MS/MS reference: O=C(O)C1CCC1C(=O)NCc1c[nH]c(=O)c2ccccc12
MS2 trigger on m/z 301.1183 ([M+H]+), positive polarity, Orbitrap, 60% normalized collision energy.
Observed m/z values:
s (>30%): 130.065 [C9H8N+], 131.049, 158.060 [C10H8NO+]
m (5-30%): 103.054, 146.060 [C9H8NO+]
w (<5%): 55.018 [C3H3O+], 98.060 [C5H8NO+], 128.049 [C9H6N+]
